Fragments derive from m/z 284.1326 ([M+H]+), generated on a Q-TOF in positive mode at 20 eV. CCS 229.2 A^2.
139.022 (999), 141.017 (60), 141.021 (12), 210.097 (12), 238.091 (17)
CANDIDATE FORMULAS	C7H21N7OS2 (+1.5 ppm), C11H20ClF2N3O (-3.4 ppm), C14H21NO3S (+3.9 ppm), C9H22ClN5OS (+6.9 ppm), C11H25NO3S2 (-8.0 ppm); 20 CHNOPSFCl formulas within 10 ppm
FORMULA	C14H21NO3S
FRAGMENTS	139.022 C7H7OS+
SMILES	c1(C(=O)N(C)C(C)(C)C(=O)OCC)cc(C)sc1C
